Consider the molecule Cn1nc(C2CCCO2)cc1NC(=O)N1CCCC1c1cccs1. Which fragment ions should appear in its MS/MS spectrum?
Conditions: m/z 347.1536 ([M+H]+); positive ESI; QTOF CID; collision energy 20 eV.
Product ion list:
137.042 7
154.069 37
168.113 2
176.082 13
180.048 2
194.093 100
263.151 4
347.154 92
Collision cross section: 184.3
